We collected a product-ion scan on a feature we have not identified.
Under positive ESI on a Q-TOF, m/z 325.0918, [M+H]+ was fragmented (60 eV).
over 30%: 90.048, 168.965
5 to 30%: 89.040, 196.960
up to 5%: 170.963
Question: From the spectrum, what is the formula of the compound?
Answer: C15H21BrN2O
Question: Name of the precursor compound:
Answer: 1-[1-(3-bromo-2-methylbenzoyl)piperidin-3-yl]ethan-1-amine
Question: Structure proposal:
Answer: c1ccc(Br)c(C)c1C(=O)N1CCCC(C(C)N)C1
